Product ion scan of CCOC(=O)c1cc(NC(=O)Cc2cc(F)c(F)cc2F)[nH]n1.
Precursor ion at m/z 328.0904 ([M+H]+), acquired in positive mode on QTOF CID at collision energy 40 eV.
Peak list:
strong | 145.0264 [C7H4F3+]; 264.0384 [C12H5F3N3O+]
medium | 282.0488 [C12H7F3N3O2+]; 110.0351 [C4H4N3O+]
CCS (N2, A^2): 175.2
